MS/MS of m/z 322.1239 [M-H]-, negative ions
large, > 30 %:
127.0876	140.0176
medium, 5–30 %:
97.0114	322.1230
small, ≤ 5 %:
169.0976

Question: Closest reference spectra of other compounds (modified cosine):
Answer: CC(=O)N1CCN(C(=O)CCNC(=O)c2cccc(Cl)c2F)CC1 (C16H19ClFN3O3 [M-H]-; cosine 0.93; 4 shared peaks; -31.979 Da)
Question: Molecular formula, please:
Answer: C15H21N3O3S
Question: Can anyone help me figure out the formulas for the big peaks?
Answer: 140.0176 C6H6NOS-, 127.0876 C6H11N2O-, 97.0114 C5H5S-
Question: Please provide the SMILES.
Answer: CC(=O)N1CCN(C(=O)CCNC(=O)c2sccc2C)CC1
Question: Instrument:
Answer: Bruker timsTOF Pro 2
Question: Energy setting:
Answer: 20/40/60 eV combined
Question: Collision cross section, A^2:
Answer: 175.2
